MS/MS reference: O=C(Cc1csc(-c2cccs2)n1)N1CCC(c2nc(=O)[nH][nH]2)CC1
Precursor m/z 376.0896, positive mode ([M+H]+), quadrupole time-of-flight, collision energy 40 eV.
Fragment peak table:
strong (>30%): 169.109 179.994 207.989
medium (5-30%): 152.082 167.093 181.990 209.985
weak (<5%): 70.995 110.006
